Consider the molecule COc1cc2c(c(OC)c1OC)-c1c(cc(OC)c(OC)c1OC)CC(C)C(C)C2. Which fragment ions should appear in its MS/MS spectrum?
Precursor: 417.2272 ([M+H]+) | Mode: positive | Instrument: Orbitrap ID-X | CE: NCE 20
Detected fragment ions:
417.229:100 402.205:12 386.210:4 347.150:32 316.131:49 119.085:3
